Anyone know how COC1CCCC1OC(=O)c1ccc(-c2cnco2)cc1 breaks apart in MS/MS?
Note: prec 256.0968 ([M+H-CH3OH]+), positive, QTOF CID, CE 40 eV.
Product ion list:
m/z (Th) | relative abundance | Ion
--- | --- | ---
172.040 | 1.00 | C10H6NO2+
144.045 | 0.21 | C9H6NO+
135.043 | 0.03 | C8H7O2+
117.033 | 0.19 | C8H5O+
116.050 | 0.24 | C8H6N+
91.055 | 0.07 | C7H7+
89.038 | 0.63 | C7H5+
67.054 | 0.25 | C5H7+
